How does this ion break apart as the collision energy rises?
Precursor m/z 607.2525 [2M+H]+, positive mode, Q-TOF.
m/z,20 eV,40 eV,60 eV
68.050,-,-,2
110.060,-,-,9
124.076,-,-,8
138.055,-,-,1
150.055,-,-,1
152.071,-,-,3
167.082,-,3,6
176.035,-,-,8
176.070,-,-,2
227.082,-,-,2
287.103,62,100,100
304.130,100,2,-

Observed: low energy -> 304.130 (C15H18N3O4+) base peak; high energy -> 287.103 (C15H15N2O4+) base peak.
Predicted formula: C15H17N3O4
Suggested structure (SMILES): COc1ccc(C(N)=O)cc1NC(=O)Cc1c(C)noc1C
